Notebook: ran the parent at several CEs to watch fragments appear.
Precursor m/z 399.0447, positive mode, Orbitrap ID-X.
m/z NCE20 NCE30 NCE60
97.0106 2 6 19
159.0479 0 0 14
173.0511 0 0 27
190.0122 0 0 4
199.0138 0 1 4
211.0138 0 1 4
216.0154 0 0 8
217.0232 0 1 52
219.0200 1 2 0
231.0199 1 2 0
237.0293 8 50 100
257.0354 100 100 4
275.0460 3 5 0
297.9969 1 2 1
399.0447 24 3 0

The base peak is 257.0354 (C11H8F3N2S+) when the collision energy is low and 237.0293 (C11H7F2N2S+) when it is high.
Adduct: [M+H]+
Formula: C17H13F3N2O2S2
Smiles: O=C(Cc1cccs1)OC1CN(c2nc3c(C(F)(F)F)cccc3s2)C1
